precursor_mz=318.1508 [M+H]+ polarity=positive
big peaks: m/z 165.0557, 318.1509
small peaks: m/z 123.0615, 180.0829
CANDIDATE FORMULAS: C18H20FNO3 (+2.5 ppm), C15H24FNO3S (-8.1 ppm), C13H23N3O4S (+8.2 ppm); 37 CHNOPSFCl formulas within 10 ppm
FORMULA: C18H20FNO3
RDBE: 9
SMILES: COc1ccc(C(=O)N(C)CCc2ccccc2F)c(OC)c1
INSTRUMENT: Bruker timsTOF Pro 2
COLLISION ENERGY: 20 eV
CCS: 169.2
